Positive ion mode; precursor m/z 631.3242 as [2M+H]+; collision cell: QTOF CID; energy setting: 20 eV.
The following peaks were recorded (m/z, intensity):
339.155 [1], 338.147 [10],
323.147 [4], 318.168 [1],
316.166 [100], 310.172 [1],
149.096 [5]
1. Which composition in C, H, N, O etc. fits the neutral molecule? C17H21N3O3
2. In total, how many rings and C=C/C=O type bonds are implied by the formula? 9
3. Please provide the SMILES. COc1ccc(CC(C)N(C)C(=O)c2cc(C(N)=O)c[nH]2)cc1
